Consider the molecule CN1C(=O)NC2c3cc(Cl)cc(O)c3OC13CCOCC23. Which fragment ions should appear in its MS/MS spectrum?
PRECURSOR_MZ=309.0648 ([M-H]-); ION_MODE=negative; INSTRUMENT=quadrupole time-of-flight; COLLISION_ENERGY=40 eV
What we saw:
110.0615  25 (C6H8NO-)
133.0168  21
142.9897  9 (C6H4ClO2-)
154.9905  38 (C7H4ClO2-)
161.0117  8
168.9947  13
172.0769  5 (C11H10NO-)
195.9808  6 (C8H3ClNO3-)
205.0050  5 (C11H6ClO2-)
208.0274  6 (C12H4N2O2-)
209.0366  6 (C12H5N2O2-)
218.0376  14 (C12H9ClNO-)
221.0256  5
236.0490  100 (C12H11ClNO2-)
266.0608  26 (C13H13ClNO3-)
309.0639  29 (C14H14ClN2O4-)
Ion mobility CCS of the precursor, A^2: 168.2
